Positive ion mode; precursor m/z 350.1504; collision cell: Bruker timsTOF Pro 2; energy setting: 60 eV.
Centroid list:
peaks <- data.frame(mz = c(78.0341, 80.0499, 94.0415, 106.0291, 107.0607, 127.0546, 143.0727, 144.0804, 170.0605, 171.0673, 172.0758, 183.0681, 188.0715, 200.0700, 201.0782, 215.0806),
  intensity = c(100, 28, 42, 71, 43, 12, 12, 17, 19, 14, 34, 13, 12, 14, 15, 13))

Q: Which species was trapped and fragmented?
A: [M+H]+
Q: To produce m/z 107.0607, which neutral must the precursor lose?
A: C14H13NO3
Q: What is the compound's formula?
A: C20H19N3O3
Q: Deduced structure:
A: CCOc1ccc(Oc2cc(CNC(=O)c3ccncc3)ccn2)cc1
